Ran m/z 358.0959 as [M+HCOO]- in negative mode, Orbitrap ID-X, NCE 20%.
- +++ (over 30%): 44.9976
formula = C14H19NO5S
precursor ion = C15H20NO7S-
smiles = Cc1cc(OC2CCN(S(=O)(=O)C3CC3)CC2)cc(=O)o1
